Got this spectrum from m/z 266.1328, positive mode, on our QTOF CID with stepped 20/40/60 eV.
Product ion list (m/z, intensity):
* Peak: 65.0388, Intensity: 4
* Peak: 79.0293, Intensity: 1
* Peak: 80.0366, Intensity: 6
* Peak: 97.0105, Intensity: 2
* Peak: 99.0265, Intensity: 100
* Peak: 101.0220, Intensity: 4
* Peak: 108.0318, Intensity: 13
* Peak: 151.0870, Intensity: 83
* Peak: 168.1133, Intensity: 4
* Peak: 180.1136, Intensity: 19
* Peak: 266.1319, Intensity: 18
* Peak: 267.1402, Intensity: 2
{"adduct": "[M+H-H2O]+", "candidate_formulas": "C11H15F2N7 (+1.4 ppm), C10H22FN3O3S (-1.8 ppm), C13H21N3O2S (+2.3 ppm), C9H21N3O7 (-6.6 ppm), C14H22NO3P (+8.3 ppm); 19 CHNOPSFCl formulas within 10 ppm", "formula": "C13H21N3O2S", "precursor_ion": "C13H20N3OS+", "fragments": "180.1136 C9H14N3O+, 151.0870 C8H11N2O+, 108.0318 C5H4N2O+, 99.0265 C5H7S+, 80.0366 C4H4N2+", "smiles": "CC(C)Cc1cc(C(=O)NCC2(O)CCSC2)[nH]n1"}
